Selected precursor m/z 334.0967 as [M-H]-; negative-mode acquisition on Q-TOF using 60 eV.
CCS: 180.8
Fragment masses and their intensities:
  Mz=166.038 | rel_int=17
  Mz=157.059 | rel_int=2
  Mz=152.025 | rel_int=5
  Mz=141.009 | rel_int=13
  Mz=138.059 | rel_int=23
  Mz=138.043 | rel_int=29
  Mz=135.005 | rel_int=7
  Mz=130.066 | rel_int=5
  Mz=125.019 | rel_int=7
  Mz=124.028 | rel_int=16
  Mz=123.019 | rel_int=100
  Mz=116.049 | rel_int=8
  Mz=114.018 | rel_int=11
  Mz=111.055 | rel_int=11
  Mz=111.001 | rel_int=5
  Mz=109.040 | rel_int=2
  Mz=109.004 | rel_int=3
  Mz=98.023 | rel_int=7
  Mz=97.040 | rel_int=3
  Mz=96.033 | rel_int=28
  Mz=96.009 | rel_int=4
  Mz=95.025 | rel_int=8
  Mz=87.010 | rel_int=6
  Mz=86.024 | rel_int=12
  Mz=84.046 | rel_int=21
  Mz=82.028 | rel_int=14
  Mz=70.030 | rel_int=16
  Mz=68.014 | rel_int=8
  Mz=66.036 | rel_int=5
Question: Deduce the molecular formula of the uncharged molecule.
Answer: C16H18ClN3O3
Question: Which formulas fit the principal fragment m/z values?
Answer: 123.019 C5H3N2O2-; 86.024 C3H4NO2-; 84.046 C4H6NO-; 82.028 C4H4NO-; 70.030 C3H4NO-
Question: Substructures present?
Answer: urea, benzene ring, morpholine, aryl chloride
Question: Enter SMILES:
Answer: Cc1noc(C)c1NC(=O)N1CCOC(c2ccccc2Cl)C1
Question: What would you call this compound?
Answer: 2-(2-chlorophenyl)-N-(3,5-dimethyl-1,2-oxazol-4-yl)morpholine-4-carboxamide
